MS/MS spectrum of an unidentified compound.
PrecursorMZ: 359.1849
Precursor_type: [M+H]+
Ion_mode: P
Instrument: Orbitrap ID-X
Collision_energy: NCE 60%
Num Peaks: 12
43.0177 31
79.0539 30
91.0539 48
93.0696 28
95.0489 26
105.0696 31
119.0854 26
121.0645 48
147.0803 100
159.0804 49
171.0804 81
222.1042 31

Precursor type [M+H]+; M(neutral) = 359.1849 - 1.0073 = 358.1776 Da.
5 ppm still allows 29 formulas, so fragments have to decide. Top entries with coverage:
C21H26O5 -1.1 ppm, 100%
C22H27FOS +2.7 ppm, 100%
C22H22N4O -4.9 ppm, 100%
Equal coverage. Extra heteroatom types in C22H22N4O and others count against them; C21H26O5 stands (-1.1 ppm, RDBE 9).
Subformula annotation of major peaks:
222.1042 C16H14O+, loss of C5H13O4
171.0804 C12H11O+, loss of C9H16O4
159.0804 C11H11O+, loss of C10H16O4
147.0803 C10H11O+, loss of C11H16O4
121.0645 C8H9O+, loss of C13H18O4
105.0696 C8H9+, loss of C13H18O5
91.0539 C7H7+, loss of C14H20O5
79.0539 C6H7+, loss of C15H20O5
43.0177 C2H3O+, loss of C19H24O4
Result: prednisone | C21H26O5 | C1=C2CCC3C(C(=O)CC4(C)C3CCC4(O)C(=O)CO)C2(C)C=CC1=O
Identify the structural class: Hydroxysteroids
